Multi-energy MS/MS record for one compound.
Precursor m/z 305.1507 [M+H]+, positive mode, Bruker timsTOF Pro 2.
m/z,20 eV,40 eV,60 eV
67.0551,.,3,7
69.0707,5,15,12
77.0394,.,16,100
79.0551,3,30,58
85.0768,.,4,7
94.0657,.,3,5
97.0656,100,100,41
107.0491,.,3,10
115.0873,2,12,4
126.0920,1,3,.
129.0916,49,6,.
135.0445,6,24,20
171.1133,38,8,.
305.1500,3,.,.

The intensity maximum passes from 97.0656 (C6H9O+) at low energy to 77.0394 (C6H5+) at high energy.
Fragments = 171.1133 C8H15N2O2+, 129.0916 C7H13O2+, 97.0656 C6H9O+, 79.0551 C6H7+, 77.0394 C6H5+, 69.0707 C5H9+
Formula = C16H20N2O4
Smiles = COCC1(c2noc(-c3cccc(C)c3O)n2)CCCCO1
Name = 2-{3-[2-(methoxymethyl)oxan-2-yl]-1,2,4-oxadiazol-5-yl}-6-methylphenol
